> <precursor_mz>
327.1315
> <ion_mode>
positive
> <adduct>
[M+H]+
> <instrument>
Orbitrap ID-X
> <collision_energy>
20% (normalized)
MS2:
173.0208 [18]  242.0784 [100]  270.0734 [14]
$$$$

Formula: C16H17F3N2O2. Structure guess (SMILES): O=C(NC1CC1)C1CCCN1C(=O)c1cccc(C(F)(F)F)c1.
